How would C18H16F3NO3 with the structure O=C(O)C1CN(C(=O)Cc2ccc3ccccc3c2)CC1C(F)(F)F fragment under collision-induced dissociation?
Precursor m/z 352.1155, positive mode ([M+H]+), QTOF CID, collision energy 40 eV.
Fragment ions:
115.0552 3
138.0534 7 C5H7F3N+
141.0708 100
166.0484 22 C6H7F3NO+
184.0589 8 C6H9F3NO2+
Ion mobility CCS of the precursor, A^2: 178.8
